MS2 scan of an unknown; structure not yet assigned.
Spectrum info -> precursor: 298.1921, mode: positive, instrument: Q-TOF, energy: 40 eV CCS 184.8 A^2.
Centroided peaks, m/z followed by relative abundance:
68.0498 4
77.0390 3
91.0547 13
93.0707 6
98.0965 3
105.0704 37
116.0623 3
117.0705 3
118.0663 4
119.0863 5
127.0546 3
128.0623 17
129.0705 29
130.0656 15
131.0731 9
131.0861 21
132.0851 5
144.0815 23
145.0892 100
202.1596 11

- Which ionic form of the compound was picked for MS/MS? [M+H]+
- So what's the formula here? C18H23N3O
- 2D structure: CC(C)CN(C(=O)c1ccc(Cn2ccnc2)cc1)C1CC1
- Name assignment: N-cyclopropyl-4-[(1H-imidazol-1-yl)methyl]-N-(2-methylpropyl)benzamide
